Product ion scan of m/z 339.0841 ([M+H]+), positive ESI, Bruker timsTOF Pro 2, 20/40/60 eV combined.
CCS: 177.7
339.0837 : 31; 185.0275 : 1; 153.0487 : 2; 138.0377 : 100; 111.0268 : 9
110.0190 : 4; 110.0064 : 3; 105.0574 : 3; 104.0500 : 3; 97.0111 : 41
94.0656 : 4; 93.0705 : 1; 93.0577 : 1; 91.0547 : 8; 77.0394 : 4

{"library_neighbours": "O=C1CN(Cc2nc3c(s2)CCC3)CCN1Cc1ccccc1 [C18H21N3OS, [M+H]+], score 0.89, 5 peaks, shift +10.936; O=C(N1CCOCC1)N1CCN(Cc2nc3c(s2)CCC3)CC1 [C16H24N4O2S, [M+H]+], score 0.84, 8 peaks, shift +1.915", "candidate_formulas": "C17H13F3O4 (+0.7 ppm), C15H15F5OS (+1.3 ppm), C10H19ClF3N2O3P (-1.7 ppm), C15H18N2O3S2 (+2.8 ppm), C19H14O6 (-6.6 ppm); 108 CHNOPSFCl formulas within 10 ppm", "formula": "C15H18N2O3S2", "fragments": "138.0377 C7H8NS+, 111.0268 C6H7S+, 110.0190 C6H6S+, 110.0064 C5H4NS+, 91.0547 C7H7+, 77.0394 C6H5+", "smiles": "COc1ccc(C)cc1S(=O)(=O)NCc1nc(C2CC2)cs1", "name": "N-[(4-cyclopropyl-1,3-thiazol-2-yl)methyl]-2-methoxy-5-methylbenzene-1-sulfonamide"}
